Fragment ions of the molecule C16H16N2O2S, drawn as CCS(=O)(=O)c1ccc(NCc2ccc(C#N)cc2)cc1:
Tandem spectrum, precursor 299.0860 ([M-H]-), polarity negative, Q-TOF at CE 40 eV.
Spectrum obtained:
Ion m/z;relative abundance [%];Annotation
102.034;89;C7H4N-
169.031;2;
206.084;19;C14H10N2-
221.071;100;
Collision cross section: 187.1
